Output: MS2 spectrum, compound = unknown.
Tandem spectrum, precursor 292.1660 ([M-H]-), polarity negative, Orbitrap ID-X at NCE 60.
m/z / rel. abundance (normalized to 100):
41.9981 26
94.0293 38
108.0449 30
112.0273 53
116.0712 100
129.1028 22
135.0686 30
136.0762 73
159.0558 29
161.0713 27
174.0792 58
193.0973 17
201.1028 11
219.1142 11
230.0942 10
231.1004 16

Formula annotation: C15H23N3O3
SMILES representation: CNC(=O)C(NC(=O)c1ccc(C(C)C)[nH]c1=O)C(C)C
